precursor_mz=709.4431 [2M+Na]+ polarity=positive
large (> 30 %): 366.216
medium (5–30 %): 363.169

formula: C20H29N3O2
instrument: Bruker timsTOF Pro 2
collision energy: 60 eV
ccs: 277.6
